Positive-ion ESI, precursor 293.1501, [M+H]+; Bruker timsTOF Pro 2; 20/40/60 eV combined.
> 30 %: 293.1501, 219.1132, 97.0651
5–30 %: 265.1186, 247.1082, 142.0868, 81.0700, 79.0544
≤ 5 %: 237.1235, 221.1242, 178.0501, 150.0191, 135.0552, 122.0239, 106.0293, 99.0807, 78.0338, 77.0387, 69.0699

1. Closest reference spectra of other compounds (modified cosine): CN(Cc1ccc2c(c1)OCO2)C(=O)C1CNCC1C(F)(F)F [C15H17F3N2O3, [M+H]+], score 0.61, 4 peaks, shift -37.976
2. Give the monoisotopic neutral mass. 292.1423
3. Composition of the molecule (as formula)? C15H20N2O4
4. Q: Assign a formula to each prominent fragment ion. 265.1186 C13H17N2O4+, 247.1082 C13H15N2O3+, 219.1132 C12H15N2O2+, 97.0651 C6H9O+, 81.0700 C6H9+
5. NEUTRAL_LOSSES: C2H4 (ethylene) to 265.1186, C2H6O (ethanol) to 247.1082
6. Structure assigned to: ethyl 6-{[(oxan-3-yl)methyl]carbamoyl}pyridine-3-carboxylate
7. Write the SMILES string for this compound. CCOC(=O)c1ccc(C(=O)NCC2CCCOC2)nc1
